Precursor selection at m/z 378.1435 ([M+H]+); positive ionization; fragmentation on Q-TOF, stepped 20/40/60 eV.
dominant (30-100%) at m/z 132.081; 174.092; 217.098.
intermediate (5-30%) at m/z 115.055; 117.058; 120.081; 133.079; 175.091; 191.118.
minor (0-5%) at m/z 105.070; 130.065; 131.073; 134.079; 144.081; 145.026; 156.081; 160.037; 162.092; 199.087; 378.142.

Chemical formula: C19H18F3N3O2
Annotation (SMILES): CC(=O)Nc1cccc2c1CCN(C(=O)Nc1ccc(C(F)(F)F)cc1)C2
